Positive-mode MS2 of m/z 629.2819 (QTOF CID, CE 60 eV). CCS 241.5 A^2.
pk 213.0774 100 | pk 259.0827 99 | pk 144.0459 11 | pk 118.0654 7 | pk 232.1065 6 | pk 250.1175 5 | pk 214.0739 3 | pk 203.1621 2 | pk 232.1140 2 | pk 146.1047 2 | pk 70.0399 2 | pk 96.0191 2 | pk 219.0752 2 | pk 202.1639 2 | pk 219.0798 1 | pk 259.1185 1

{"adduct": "[2M+H]+", "neutral_mass": "314.1379", "formula": "C16H18N4O3", "fragments": "259.0827 C12H11N4O3+, 213.0774 C11H9N4O+, 144.0459 C9H6NO+, 118.0654 C8H8N+", "smiles": "CC(C)(C)n1cnc(C(=O)N2CC(C(=O)O)c3ccccc32)n1"}
